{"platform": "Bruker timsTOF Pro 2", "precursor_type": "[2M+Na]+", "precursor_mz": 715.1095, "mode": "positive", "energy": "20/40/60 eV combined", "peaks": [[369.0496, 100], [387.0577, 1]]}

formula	C14H13F3N2O3S
